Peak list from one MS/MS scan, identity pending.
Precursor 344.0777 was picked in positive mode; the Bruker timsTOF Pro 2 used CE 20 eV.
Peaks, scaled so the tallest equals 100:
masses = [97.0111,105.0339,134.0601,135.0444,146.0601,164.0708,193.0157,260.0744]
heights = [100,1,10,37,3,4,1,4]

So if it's [M+H]+, the molecule itself is 344.0777 - 1.0073 = 343.0704 Da.
Taking C18H17NO2S2 from the 91 candidates at 10 ppm (+1.0 ppm error, RDBE 11).
How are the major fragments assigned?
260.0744 C14H14NO2S+, loss of C4H4S
164.0708 C9H10NO2+, loss of C9H8S2
135.0444 C8H7O2+, loss of C10H11NS2
134.0601 C8H8NO+, loss of C10H10OS2
97.0111 C5H5S+, loss of C13H13NO2S
Spectrum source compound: O=C(c1cccc(CO)c1)N(Cc1cccs1)Cc1cccs1, C18H17NO2S2.
